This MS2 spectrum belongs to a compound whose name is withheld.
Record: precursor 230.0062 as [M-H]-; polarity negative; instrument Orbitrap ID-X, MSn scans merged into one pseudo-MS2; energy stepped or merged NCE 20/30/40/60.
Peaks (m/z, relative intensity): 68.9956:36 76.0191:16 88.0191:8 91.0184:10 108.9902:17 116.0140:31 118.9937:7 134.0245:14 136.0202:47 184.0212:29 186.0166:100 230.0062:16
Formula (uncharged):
C9H4F3NO3
Common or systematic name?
2-(Trifluoromethyl)-1,3-benzoxazole-6-carboxylic acid
Predicted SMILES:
O=C(O)c1ccc2nc(C(F)(F)F)oc2c1
